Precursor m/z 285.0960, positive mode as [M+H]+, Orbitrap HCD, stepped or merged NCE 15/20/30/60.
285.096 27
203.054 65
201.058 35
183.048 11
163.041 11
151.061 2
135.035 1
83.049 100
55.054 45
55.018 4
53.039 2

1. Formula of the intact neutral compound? C12H11F3N4O
2. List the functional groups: amide; pyridine; pyrazole; trifluoromethyl
3. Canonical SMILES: CC1CC1C(=O)Nc1n[nH]c2nc(C(F)(F)F)ccc12
